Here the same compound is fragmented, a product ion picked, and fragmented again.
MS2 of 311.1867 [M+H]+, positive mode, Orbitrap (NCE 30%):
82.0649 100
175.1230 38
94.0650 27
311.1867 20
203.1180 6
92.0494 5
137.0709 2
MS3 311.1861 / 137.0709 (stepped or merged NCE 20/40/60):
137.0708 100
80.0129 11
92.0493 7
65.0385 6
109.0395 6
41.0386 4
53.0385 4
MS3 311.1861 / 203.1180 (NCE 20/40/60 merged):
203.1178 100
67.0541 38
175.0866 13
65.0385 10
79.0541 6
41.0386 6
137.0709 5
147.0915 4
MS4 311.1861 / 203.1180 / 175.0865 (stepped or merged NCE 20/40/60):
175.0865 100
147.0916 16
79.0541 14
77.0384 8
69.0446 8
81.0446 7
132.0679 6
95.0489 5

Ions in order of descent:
C18H23N4O+, minus C11H14N2 gives C7H9N2O+
C18H23N4O+, minus C6H8N2 gives C12H15N2O+, minus C2H4 gives C10H11N2O+
- Top-ranked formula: C18H22N4O
- Which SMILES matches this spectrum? O=c1ccc(C2CC2)nn1C1CCN(Cc2cccnc2)CC1
